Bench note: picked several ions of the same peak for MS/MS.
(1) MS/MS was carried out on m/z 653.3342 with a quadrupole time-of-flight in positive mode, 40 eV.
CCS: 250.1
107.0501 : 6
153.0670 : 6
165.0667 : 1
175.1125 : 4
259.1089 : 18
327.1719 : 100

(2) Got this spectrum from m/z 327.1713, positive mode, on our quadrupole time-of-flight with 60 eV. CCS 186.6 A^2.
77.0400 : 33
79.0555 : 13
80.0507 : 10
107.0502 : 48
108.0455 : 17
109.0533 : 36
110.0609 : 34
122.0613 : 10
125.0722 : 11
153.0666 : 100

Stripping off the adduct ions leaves 326.1635 from 653.3342 as [2M+H]+, 326.1640 from 327.1713 as [M+H]+.
Molecular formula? C19H22N2O3. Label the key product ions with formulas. from the [2M+H]+ precursor, 327.1719 C19H23N2O3+; 259.1089 C14H15N2O3+; 175.1125 C12H15O+; 153.0670 C7H9N2O2+; 107.0501 C7H7O+. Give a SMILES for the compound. Cn1ccc(C(=O)NCc2ccccc2OC2CCCC2)cc1=O. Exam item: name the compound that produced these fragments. N-{[2-(cyclopentyloxy)phenyl]methyl}-1-methyl-2-oxo-1,2-dihydropyridine-4-carboxamide.
